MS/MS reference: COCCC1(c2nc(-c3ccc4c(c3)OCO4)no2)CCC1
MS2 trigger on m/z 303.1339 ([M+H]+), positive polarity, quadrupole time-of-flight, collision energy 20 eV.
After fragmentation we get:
- minor, up to 5%: 175.051 [C9H7N2O2+] / 271.107 [C15H15N2O3+]
- intermediate, 5 to 30%: 79.055 [C6H7+] / 83.086 [C6H11+] / 303.134 [C16H19N2O4+]
- dominant, over 30%: 81.070 [C6H9+] / 113.097 [C7H13O+] / 141.092
